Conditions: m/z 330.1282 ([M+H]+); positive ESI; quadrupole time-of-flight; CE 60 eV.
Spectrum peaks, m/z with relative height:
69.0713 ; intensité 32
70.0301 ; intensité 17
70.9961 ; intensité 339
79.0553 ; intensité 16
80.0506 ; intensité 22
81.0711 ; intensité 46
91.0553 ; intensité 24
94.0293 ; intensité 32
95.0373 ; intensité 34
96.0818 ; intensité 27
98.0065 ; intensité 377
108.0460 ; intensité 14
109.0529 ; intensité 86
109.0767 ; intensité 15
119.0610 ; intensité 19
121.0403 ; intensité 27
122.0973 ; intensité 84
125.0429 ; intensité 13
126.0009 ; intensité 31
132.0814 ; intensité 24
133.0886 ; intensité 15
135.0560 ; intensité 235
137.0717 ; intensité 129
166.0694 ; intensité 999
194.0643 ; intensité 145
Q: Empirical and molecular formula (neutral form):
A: C17H19N3O2S
Q: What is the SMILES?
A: Cc1nc(C2CCCC2)sc1C(=O)N1CCOc2ccncc21
